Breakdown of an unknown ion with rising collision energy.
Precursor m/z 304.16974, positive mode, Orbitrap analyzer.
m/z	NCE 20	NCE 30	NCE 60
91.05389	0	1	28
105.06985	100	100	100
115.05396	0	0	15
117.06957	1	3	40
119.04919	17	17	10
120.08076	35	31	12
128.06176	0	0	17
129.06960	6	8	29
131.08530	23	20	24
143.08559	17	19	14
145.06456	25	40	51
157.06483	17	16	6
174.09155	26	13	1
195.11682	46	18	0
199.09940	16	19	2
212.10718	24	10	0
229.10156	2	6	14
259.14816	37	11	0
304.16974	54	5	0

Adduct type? [M+H]+. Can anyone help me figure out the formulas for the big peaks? 259.14816 C20H19+; 229.10156 C18H13+; 212.10718 C14H14NO+; 199.09940 C13H13NO+; 174.09155 C11H12NO+; 157.06483 C11H9O+; 145.06456 C10H9O+; 143.08559 C11H11+. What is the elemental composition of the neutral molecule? C21H21NO. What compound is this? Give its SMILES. Cc1ccc(C=C2CNCC(=Cc3ccc(C)cc3)C2=O)cc1. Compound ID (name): Ubiquitin Isopeptidase Inhibitor II, F6.
